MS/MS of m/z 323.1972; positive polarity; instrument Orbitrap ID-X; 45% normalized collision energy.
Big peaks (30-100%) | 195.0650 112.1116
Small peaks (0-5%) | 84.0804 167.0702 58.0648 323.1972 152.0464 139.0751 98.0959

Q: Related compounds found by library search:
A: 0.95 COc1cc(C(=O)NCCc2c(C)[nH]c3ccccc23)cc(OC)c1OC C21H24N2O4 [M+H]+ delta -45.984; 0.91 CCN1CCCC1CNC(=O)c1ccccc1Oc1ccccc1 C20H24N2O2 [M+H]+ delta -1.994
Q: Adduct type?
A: [M+H]+
Q: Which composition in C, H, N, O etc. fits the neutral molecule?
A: C17H26N2O4
Q: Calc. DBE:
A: 6
Q: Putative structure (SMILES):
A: CCN1CCCC1CNC(=O)c1cc(OC)c(OC)c(OC)c1
